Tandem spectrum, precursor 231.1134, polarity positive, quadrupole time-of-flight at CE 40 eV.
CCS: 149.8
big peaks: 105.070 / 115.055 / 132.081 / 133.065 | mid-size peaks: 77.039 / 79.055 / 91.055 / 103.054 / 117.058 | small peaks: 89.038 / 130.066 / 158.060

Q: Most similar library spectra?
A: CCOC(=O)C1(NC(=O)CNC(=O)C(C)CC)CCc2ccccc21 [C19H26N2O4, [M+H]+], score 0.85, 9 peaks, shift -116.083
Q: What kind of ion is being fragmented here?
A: [M+H-H2O]+
Q: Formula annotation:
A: C13H16N2O3
Q: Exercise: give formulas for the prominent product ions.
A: 133.065 C9H9O+; 115.055 C9H7+; 105.070 C8H9+
Q: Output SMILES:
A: CNC(=O)CC(=O)NC1c2ccccc2CC1O
